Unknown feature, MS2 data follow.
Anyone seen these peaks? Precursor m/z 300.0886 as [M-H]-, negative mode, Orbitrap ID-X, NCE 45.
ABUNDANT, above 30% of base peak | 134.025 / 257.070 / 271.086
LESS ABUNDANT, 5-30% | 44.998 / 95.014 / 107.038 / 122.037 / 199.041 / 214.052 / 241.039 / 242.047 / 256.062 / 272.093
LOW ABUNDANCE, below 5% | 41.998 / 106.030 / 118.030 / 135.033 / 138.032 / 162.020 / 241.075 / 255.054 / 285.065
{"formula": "C16H15NO5", "smiles": "COc1cc(OC)cc(C(=O)Nc2ccc3c(c2)OCO3)c1"}
